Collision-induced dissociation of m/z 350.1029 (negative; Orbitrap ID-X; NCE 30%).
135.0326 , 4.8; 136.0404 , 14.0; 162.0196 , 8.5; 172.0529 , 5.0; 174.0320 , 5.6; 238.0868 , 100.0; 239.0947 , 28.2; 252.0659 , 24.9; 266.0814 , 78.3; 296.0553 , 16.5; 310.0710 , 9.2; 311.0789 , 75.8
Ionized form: [M-H]-
Uncharged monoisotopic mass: 351.1107
Formula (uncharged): C20H17NO5
Calculated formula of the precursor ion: C20H16NO5-
Q: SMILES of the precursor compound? c1cc(C=CC(=O)Nc2ccccc2C(=O)O)cc(OC)c1OCC#C
